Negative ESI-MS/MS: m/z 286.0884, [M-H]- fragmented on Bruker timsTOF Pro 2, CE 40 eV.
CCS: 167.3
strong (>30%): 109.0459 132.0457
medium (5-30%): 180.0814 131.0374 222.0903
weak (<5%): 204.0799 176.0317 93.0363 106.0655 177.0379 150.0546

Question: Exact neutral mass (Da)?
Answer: 287.0958
Question: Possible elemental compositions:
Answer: C16H14FNO3 (-0.3 ppm), C8H18FN3O5S (+1.9 ppm), C14H14ClN5 (+6.6 ppm), C8H15F2N3O6 (+9.7 ppm); 35 CHNOPSFCl formulas within 10 ppm
Question: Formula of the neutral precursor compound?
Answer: C16H14FNO3
Question: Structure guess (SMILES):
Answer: Cc1cc(C(=O)O)ccc1NC(=O)Cc1ccccc1F
